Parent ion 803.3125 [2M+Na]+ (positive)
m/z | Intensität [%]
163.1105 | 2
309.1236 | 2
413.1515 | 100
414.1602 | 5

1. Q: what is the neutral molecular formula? C20H26N2O4S
2. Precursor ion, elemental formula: C40H52N4NaO8S2+
3. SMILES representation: Cc1ccc(C2CCCCCN2C(=O)c2cc(S(N)(=O)=O)cc(C)c2C)o1
4. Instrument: Bruker timsTOF Pro 2
5. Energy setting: 20/40/60 eV combined
6. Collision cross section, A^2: 273.9
